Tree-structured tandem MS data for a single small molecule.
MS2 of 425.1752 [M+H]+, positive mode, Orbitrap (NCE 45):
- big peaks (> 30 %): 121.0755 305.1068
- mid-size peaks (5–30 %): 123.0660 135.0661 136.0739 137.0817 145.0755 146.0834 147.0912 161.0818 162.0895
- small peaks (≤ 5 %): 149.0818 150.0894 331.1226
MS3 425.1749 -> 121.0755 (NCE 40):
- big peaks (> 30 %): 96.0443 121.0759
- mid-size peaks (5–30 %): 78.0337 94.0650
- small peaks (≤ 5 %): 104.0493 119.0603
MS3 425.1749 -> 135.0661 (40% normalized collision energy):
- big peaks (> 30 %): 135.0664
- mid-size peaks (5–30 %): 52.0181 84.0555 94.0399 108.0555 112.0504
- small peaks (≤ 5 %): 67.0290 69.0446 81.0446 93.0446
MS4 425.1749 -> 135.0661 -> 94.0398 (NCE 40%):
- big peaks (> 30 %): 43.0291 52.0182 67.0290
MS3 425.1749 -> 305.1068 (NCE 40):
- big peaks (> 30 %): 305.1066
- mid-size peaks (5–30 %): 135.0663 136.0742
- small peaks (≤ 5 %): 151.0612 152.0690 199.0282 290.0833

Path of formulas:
C21H25N6O2S+ -(C14H16N4O2S)-> C7H9N2+
C21H25N6O2S+ -(C15H18N2O2S)-> C6H7N4+ -(C2H3N)-> C4H4N3+
C21H25N6O2S+ -(C7H8N2)-> C14H17N4O2S+
What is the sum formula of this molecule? C21H24N6O2S. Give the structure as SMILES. Nc1nc(N2CCN(c3ccccn3)CC2)ncc1S(=O)(=O)c1ccc(CC)cc1. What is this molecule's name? 5-(4-ETHYLBENZENESULFONYL)-2-[4-(PYRIDIN-2-YL)PIPERAZIN-1-YL]PYRIMIDIN-4-AMINE.
